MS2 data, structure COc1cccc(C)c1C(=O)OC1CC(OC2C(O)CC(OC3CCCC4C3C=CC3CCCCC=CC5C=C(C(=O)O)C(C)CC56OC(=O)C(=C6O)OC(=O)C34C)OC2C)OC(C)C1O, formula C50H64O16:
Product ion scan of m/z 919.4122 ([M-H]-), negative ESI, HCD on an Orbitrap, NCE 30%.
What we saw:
S over 30%: 151.0400 165.0555 [C9H9O3-]
M 5 to 30%: 107.0496 121.0656 [C8H9O-] 665.3744
